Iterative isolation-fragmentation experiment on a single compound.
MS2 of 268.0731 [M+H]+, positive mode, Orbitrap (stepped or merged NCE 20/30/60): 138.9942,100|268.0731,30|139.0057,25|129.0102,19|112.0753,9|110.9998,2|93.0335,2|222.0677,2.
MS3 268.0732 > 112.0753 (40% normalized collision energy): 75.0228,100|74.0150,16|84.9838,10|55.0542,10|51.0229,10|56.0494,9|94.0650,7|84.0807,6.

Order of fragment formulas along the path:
C13H15ClNO3+ -(C7H5ClO2)-> C6H10NO+
formula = C13H14ClNO3
smiles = O=C(O)C1CCN(C(=O)c2ccc(Cl)cc2)CC1
